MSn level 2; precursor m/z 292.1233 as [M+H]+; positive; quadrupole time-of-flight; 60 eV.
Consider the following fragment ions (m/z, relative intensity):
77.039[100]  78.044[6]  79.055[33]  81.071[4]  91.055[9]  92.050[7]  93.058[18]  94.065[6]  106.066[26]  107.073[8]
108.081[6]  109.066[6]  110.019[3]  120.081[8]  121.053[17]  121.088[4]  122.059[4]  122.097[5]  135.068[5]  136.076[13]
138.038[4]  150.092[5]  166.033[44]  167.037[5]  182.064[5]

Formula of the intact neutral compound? C13H17N5OS
Molecule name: 4-methoxy-3,5-dimethyl-2-({[1-(prop-2-en-1-yl)-1H-1,2,3,4-tetrazol-5-yl]sulfanyl}methyl)pyridine
Top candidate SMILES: C=CCn1nnnc1SCc1ncc(C)c(OC)c1C
